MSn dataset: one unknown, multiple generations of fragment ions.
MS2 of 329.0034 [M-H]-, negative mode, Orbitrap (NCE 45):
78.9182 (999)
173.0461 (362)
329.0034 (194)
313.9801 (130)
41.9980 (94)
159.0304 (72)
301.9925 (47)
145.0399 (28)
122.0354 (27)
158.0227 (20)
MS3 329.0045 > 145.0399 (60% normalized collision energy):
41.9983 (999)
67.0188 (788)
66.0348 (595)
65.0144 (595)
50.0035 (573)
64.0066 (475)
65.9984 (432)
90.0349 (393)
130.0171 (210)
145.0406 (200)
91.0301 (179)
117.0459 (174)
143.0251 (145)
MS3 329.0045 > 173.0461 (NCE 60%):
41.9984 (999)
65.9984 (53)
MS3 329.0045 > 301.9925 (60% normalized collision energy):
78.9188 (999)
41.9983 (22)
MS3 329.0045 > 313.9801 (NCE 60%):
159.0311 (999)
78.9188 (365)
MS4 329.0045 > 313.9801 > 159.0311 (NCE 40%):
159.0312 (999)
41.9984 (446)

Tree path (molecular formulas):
C14H10BrN4O- -(C6H5Br)-> C8H5N4O-
C14H10BrN4O- -(CHN)-> C13H9BrN3O-
C14H10BrN4O- -(CH3)-> C13H7BrN4O- -(C6H4Br)-> C7H3N4O-
1. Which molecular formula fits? C14H11BrN4O
2. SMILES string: Cc1cc2ncc(NC(=O)c3cccc(Br)c3)cn2n1
